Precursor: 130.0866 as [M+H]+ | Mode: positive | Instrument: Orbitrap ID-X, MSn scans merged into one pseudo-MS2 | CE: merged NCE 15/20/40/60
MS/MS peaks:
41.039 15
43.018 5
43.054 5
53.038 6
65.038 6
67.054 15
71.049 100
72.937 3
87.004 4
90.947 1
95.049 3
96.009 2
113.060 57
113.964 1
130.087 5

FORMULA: C6H11NO2
CLASS: Amino acids, peptides, and analogues
NAME: vigabatrin
SMILES: C=CC(N)CCC(=O)O
